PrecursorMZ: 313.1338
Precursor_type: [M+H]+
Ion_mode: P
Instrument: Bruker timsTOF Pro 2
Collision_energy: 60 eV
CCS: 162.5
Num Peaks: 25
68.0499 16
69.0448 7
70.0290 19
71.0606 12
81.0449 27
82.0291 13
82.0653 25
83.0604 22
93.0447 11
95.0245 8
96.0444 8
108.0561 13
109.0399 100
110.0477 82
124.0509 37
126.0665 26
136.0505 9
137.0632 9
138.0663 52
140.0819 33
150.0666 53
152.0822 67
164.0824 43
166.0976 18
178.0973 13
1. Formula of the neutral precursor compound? C13H20N4O3S
2. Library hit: 1-(cyclopropanesulfonyl)-4-(4-methoxypyrimidin-2-yl)-1,4-diazepane
3. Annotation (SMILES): O=S(=O)(C1CC1)N1CCCN(c2nccc(OC)n2)CC1
